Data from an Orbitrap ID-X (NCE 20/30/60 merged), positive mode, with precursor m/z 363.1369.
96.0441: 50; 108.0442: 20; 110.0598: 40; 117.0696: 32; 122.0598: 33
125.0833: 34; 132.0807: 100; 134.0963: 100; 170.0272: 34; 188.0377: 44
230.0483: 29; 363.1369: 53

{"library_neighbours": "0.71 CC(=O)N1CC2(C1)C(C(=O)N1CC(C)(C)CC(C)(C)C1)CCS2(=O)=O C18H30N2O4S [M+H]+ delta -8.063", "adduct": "[M+H]+", "neutral_mass": "362.1300", "formula": "C18H22N2O4S", "fragments": "188.0377 C7H10NO3S+, 134.0963 C9H12N+, 132.0807 C9H10N+, 110.0598 C6H8NO+, 96.0441 C5H6NO+", "smiles": "C1Cc2ccccc2CN1C(=O)C1CCS(=O)(=O)C12CN(C(C)=O)C2"}
